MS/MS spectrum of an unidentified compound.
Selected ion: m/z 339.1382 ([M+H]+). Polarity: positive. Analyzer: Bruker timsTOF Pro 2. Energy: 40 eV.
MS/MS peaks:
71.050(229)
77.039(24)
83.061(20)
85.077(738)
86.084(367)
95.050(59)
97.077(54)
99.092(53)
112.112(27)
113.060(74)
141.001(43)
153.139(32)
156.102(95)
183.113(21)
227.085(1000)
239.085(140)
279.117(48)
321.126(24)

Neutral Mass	338.1300
Precursor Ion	C16H23N2O4S+
Fragments	227.085 C10H15N2O2S+; 86.084 C4H10N2+; 85.077 C4H9N2+
Formula	C16H22N2O4S
Rdbe	7
Groups	carboxylic acid; tertiary amine; sulfonamide; benzene ring; piperazine
Smiles	O=C(O)CC1(CN2CCN(S(=O)(=O)c3ccccc3)CC2)CC1
